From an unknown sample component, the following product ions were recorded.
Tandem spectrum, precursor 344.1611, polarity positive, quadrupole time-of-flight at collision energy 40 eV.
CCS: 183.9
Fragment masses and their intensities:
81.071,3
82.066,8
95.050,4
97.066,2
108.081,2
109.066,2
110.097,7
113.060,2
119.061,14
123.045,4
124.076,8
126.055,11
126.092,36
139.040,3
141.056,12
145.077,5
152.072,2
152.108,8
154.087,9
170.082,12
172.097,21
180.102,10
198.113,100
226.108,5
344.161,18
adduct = [M+H]+
formula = C18H21N3O4
groups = carboxylic acid, amide, benzene ring, pyrrolidine, imidazole
smiles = CC(C(=O)N1CC2COCCC2(C(=O)O)C1)n1cnc2ccccc21
name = (3aS,7aS)-2-[2-(1H-1,3-benzodiazol-1-yl)propanoyl]-octahydropyrano[3,4-c]pyrrole-7a-carboxylic acid
